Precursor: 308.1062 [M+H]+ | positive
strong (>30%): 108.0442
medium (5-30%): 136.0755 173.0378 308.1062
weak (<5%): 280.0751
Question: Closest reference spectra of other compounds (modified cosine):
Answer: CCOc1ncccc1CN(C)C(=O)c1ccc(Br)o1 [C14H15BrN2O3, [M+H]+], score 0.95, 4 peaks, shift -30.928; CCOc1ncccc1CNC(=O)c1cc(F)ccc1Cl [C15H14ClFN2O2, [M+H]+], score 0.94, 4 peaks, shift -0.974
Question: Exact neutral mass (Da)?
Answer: 307.0991
Question: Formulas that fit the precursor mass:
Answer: C14H17N3O3S (-0.5 ppm), C11H15F2N3O5 (+3.1 ppm), C11H18FN3O4S (-4.2 ppm); 25 CHNOPSFCl formulas within 5 ppm
Question: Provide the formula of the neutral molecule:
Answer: C14H17N3O3S
Question: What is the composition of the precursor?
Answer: C14H18N3O3S+
Question: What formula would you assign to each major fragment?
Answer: 173.0378 C6H9N2O2S+; 136.0755 C8H10NO+; 108.0442 C6H6NO+
Question: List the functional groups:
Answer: sulfonamide, pyridine
Question: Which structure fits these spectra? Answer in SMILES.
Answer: CCOc1ncccc1CN(C)S(=O)(=O)c1cccnc1
Question: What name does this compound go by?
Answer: N-[(2-ETHOXYPYRIDIN-3-YL)METHYL]-N-METHYLPYRIDINE-3-SULFONAMIDE
Question: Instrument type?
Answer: Orbitrap ID-X
Question: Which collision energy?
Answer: NCE 20%
